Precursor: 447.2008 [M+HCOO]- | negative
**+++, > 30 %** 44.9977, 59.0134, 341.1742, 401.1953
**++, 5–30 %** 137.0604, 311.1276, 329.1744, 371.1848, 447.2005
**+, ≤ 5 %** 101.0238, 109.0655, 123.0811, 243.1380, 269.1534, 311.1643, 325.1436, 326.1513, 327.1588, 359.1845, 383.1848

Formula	C23H30O6
Fragments	401.1953 C23H29O6-; 371.1848 C22H27O5-; 341.1742 C21H25O4-; 329.1744 C20H25O4-; 311.1276 C19H19O4-; 137.0604 C8H9O2-; 59.0134 C2H3O2-; 44.9977 CHO2-
Class	Pregnane steroids
Smiles	C1=C2CCC3C(C(=O)CC4(C)C3CCC4(O)C(=O)COC(C)=O)C2(C)CCC1=O
Name	Cortisone acetate
Instrument	Orbitrap ID-X, MSn scans merged into one pseudo-MS2
Collision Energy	merged NCE 15/20/40/60
